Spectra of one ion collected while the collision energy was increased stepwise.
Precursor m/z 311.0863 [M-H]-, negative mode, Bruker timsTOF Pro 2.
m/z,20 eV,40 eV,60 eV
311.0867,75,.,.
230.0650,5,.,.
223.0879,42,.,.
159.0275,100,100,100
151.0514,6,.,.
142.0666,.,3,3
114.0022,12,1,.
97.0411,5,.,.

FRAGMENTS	159.0275 C10H7S-
FORMULA	C17H16N2O2S
SMILES	Cc1cc(NC(=O)C(C)Sc2ccc3ccccc3c2)on1
